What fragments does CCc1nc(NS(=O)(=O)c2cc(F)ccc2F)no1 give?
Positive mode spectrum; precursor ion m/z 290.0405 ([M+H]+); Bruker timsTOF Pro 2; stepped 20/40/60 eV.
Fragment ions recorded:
101.021 105
113.021 543 C6H3F2+
113.060 45
123.036 25
128.031 79
129.016 37
132.993 58
141.026 73
155.042 37
160.988 209 C6H3F2OS+
170.053 155
176.982 100 C6H3F2O2S+
186.006 24
234.015 134 C7H6F2N3O2S+
290.041 999 C10H10F2N3O3S+
Collision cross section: 155.1
